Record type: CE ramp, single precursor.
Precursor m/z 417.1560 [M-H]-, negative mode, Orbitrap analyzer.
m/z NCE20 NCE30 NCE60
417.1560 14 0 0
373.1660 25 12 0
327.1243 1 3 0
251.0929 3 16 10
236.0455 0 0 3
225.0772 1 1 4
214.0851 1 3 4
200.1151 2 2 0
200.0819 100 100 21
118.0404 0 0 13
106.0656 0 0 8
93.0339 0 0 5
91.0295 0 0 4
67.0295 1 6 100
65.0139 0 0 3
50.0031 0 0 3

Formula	C23H22N4O4
Smiles	CCOc1ccccc1C1C=C(C(=O)O)Nc2c(C(=O)Nc3cccc(C)c3)cnn21
